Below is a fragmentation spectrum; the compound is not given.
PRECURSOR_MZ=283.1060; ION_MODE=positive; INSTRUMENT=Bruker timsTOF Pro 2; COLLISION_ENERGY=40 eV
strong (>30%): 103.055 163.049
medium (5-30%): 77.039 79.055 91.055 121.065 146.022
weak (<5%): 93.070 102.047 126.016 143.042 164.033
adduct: [M+H]+
formula: C14H13F3N2O
smiles: FC(F)(F)c1ccc(NC(CO)c2ccccc2)nc1
